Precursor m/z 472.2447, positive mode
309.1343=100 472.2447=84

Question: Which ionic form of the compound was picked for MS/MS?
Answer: [M+H]+
Question: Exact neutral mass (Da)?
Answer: 471.2383
Question: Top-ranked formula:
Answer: C26H29N7O2
Question: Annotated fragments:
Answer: 309.1343 C17H17N4O2+
Question: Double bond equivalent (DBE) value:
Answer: 16
Question: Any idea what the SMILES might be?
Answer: Cc1cc(C)cc(-n2ccn3c(CCCC(=O)N4CCN(c5ccccn5)CC4)nnc3c2=O)c1
Question: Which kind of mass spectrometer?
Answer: Orbitrap ID-X
Question: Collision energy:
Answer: NCE 20%
